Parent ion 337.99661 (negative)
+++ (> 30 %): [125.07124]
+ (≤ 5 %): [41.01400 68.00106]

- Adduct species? [M-H]-
- So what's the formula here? C13H14BrN3OS
- Formula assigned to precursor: C13H13BrN3OS-
- Please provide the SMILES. CC(C)CC(=O)Nc1nc(-c2ccc(Br)cc2)ns1
- Instrument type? Orbitrap ID-X
- Collision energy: NCE 60%
